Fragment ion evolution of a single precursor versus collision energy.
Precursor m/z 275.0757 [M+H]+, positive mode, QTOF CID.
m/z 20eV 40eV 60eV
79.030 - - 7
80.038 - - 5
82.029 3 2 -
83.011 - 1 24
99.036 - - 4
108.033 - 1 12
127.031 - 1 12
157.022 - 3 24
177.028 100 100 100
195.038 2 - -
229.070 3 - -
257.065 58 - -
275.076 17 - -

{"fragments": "257.065 C10H8F3N4O+, 177.028 C6H4F3N2O+, 83.011 C2H2F3+", "formula": "C10H9F3N4O2", "smiles": "O=C(NCc1ccon1)c1ccn(CC(F)(F)F)n1"}
